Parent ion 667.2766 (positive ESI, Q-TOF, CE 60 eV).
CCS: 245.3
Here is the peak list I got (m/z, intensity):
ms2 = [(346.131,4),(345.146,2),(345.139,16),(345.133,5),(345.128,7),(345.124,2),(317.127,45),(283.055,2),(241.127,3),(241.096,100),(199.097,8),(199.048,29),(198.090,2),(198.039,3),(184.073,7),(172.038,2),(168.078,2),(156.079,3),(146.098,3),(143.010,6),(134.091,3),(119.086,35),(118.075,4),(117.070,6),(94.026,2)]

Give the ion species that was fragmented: [2M+Na]+. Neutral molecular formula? C18H18N4O2. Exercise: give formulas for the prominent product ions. 345.133 C18H18N4NaO2+, 184.073 C10H11NNaO+, 156.079 C9H11NNa+, 119.086 C9H11+, 117.070 C9H9+. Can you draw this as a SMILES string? Cc1ccccc1C(C)NC(=O)Cn1nnc2ccccc2c1=O. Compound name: N-[1-(2-methylphenyl)ethyl]-2-(4-oxo-3,4-dihydro-1,2,3-benzotriazin-3-yl)acetamide.
